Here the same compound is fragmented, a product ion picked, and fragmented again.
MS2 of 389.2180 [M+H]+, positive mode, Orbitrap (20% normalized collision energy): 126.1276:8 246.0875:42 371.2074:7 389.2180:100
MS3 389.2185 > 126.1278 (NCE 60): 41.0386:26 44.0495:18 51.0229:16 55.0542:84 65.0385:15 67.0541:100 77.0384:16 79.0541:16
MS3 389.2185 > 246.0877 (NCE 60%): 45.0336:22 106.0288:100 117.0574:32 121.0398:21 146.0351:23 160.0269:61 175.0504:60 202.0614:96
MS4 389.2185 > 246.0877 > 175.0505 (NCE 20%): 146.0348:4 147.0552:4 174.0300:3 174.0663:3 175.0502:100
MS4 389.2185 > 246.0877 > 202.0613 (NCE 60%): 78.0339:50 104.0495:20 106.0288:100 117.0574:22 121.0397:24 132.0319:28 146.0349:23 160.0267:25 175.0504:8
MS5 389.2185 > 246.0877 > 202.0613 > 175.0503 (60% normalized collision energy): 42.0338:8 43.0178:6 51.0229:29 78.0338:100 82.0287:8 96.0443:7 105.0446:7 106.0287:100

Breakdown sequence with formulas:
C20H29N4O4+ -(C12H13N3O4)-> C8H16N+
C20H29N4O4+ -(C8H17NO)-> C12H12N3O3+ -(C3H5NO)-> C9H7N2O2+
C20H29N4O4+ -(C8H17NO)-> C12H12N3O3+ -(C2H4O)-> C10H8N3O2+ -(CHN)-> C9H7N2O2+
Deduce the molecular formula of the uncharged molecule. C20H28N4O4
What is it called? 1-[(1-hydroxycycloheptyl)methyl]-3-[2-(morpholin-4-yl)-1,3-benzoxazol-6-yl]urea
Top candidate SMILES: O=C(NCC1(O)CCCCCC1)Nc1ccc2nc(N3CCOCC3)oc2c1
